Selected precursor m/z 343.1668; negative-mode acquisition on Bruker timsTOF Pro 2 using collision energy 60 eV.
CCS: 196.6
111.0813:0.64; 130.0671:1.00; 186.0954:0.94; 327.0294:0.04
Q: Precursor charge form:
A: [M-H]-
Q: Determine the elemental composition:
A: C19H24N2O4
Q: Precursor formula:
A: C19H23N2O4-
Q: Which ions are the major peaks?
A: 186.0954 C12H12NO-, 130.0671 C9H8N-, 111.0813 C7H11O-
Q: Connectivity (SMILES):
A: CC(NC(=O)C1CCCC1)C(=O)N1CCc2c(cccc2C(=O)O)C1
Q: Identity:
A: 2-[2-(cyclopentylformamido)propanoyl]-1,2,3,4-tetrahydroisoquinoline-5-carboxylic acid
